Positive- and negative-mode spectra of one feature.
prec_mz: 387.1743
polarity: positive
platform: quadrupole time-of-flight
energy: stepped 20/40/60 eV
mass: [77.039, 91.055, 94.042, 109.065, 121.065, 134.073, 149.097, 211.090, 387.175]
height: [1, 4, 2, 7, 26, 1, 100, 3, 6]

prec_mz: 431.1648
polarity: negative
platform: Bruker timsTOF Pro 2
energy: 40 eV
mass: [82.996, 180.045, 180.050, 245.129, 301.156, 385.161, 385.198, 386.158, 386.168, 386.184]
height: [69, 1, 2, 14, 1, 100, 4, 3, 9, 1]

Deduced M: 386.1670 from 387.1743 as [M+H]+; 386.1666 from 431.1648 as [M+HCOO]-.
Formula: C21H26N2O3S
Fragments: from the [M+H]+ precursor, 211.090 C10H15N2OS+; 149.097 C10H13O+; 121.065 C8H9O+; 109.065 C7H9O+; 91.055 C7H7+
Smiles: COc1ccc(C(C)(C)C(=O)N2CCC(NC(=O)c3ccsc3)CC2)cc1
